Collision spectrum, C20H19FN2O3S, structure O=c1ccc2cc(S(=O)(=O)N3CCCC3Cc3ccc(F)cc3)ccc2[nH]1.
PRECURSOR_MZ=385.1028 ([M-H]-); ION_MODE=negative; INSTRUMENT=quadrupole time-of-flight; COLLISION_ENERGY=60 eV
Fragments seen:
S above 30% of base peak at m/z 143.038.
M 5-30% at m/z 114.034 / 159.032 / 142.030.
